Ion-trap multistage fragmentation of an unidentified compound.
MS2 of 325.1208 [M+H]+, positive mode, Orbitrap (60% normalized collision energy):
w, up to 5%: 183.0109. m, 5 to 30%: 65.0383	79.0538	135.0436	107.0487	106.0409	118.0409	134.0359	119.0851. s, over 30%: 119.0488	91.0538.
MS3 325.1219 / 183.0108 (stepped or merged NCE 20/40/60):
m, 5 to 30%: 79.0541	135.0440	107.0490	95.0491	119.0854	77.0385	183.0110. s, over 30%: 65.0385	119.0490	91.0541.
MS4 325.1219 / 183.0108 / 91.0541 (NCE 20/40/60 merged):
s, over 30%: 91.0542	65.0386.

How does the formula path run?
C15H21N2O4S+, minus C7H14N2O gives C8H7O3S+, minus CO3S gives C7H7+
{"formula": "C15H20N2O4S", "smiles": "Cc1ccc(S(=O)(=O)N2CCOCC2)cc1C(=O)NC1CC1"}
